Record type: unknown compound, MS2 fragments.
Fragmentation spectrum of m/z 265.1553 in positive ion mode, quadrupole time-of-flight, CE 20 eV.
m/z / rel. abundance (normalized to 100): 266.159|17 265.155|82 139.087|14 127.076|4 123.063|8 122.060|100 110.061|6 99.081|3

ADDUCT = [M+H]+
FORMULA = C14H20N2O3
SMILES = COc1ccc(CNC(=O)C2CCCOC2C)cn1
